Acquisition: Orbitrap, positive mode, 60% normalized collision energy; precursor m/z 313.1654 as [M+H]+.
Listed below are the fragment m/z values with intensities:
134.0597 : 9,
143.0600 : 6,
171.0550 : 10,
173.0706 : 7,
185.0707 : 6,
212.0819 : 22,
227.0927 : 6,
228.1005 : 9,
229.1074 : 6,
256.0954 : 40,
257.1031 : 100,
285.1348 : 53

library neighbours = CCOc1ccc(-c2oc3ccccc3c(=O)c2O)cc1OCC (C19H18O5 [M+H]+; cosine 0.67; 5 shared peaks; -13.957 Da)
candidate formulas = C14H24ClF3N2 (+0.4 ppm), C17H20N4O2 (-1.6 ppm), C16H24O6 (+2.7 ppm); 17 CHNOPSFCl formulas within 5 ppm
formula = C17H20N4O2
smiles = CCOc1ccc(-n2nc3c(OCC)nnc(C)c3c2C)cc1
